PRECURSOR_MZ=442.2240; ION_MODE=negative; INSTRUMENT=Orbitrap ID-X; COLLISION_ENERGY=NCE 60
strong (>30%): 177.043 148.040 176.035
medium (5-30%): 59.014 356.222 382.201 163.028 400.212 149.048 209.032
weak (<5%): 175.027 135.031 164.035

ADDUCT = [M-H]-
FORMULA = C25H33NO6
SMILES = CC(=O)OC1CC2(C)C(CCC(C)C23Cc2c(O)cc4c(c2O3)CNC4=O)C(C)(C)C1O
NAME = Stachyin A
